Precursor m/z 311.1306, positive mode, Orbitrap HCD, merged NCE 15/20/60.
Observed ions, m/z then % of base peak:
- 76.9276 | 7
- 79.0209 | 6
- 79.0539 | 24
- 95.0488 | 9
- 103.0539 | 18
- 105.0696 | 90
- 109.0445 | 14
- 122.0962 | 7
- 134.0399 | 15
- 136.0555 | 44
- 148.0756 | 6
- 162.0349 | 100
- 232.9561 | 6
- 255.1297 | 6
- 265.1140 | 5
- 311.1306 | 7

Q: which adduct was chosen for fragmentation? [M+H]+. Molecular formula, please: C17H15FN4O. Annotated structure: O=C(NCCc1ccccc1)c1cn(-c2cccc(F)c2)nn1. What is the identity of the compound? 1-(3-fluorophenyl)-N-(2-phenylethyl)-1H-1,2,3-triazole-4-carboxamide.
